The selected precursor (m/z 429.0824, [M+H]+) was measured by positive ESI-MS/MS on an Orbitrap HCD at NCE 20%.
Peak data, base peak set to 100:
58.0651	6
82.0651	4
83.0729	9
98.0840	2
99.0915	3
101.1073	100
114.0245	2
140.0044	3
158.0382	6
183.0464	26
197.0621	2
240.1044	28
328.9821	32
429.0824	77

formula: C17H21ClN4O3S2
groups: amide, tertiary amine, aniline nitrogen, sulfonamide, benzene ring, piperazine, thiazole
smiles: s1cc(CC(=O)N2CCN(C)CC2)nc1NS(=O)(=O)c1cccc(Cl)c1C
